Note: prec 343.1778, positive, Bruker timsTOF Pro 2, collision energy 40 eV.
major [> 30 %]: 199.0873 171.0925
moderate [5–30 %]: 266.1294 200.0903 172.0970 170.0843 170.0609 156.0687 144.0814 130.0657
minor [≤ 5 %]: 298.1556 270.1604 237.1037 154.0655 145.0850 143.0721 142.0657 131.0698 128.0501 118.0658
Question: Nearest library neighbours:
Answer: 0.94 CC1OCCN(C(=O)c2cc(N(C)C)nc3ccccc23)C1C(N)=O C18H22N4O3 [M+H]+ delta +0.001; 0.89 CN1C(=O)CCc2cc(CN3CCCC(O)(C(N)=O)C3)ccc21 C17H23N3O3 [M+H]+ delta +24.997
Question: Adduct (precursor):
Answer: [M+H]+
Question: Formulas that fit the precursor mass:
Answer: C18H22N4O3 (+3.9 ppm), C18H30O2S2 (+5.3 ppm), C15H26ClF3N2O (+5.7 ppm), C12H27FN4O4S (-9.3 ppm); 46 CHNOPSFCl formulas within 10 ppm
Question: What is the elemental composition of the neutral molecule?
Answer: C18H22N4O3
Question: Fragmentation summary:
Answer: 199.0873 C12H11N2O+; 171.0925 C11H11N2+; 170.0843 C11H10N2+; 156.0687 C10H8N2+; 130.0657 C9H8N+
Question: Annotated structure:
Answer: COC1CC(C(N)=O)N(C(=O)c2cc(N(C)C)nc3ccccc23)C1
